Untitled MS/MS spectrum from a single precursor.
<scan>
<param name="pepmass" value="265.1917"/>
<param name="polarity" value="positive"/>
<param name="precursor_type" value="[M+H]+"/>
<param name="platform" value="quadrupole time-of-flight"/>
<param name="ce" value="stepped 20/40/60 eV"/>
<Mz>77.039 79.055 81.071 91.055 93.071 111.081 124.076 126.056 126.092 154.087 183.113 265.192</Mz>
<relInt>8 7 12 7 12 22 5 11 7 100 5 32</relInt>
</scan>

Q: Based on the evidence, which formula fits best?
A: C15H24N2O2
Q: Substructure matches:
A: urea; pyrrolidine
Q: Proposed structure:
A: C1CCCC12CC2NC(=O)N1CCC2(CCOC2)C1
